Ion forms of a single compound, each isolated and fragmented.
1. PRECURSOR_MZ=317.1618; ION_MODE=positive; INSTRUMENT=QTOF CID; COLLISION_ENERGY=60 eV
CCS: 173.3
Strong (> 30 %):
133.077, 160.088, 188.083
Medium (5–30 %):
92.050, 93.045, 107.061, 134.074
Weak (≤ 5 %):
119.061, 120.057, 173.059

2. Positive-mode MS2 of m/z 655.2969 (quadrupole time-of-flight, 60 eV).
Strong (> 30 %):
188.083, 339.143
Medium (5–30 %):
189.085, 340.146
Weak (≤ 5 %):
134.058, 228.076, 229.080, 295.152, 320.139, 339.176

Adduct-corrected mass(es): 316.1545 from 317.1618 as [M+H]+, 316.1538 from 655.2969 as [2M+Na]+.
formula: C16H20N4O3
fragments: from the [2M+Na]+ precursor, 339.143 C16H20N4NaO3+, 188.083 C10H10N3O+, 134.058 C6H9NNaO+
smiles: Cc1cc(C)n2nc(C)c(C(=O)N3CCC(C)(C(=O)O)C3)c2n1
